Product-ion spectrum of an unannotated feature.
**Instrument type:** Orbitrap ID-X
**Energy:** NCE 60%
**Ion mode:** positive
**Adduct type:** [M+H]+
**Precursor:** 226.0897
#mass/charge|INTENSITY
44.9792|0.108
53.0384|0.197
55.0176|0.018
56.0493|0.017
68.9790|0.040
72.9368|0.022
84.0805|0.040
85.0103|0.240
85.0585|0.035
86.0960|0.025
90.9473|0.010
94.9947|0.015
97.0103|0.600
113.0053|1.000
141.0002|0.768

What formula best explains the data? C11H15NO2S. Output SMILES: O=C(O)c1ccc(CN2CCCCC2)s1. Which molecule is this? 5-(piperidin-1-ylmethyl)thiophene-2-carboxylic acid.
